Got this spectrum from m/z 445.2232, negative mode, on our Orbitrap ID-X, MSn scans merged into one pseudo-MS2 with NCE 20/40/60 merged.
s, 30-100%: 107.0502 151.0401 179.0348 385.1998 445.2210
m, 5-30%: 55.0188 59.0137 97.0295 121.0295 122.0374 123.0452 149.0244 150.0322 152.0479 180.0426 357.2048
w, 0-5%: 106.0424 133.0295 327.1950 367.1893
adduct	[M-H]-
neutral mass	446.2305
precursor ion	C25H33O7-
fragments	179.0348 C9H7O4-, 151.0401 C8H7O3-, 107.0502 C7H7O-
formula	C25H34O7
rdbe	9
class	Benzofurans
smiles	CC(=O)OC1C(O)CC2(C)C(CCC(C)C23Cc2c(O)cc(CO)c(C=O)c2O3)C1(C)C
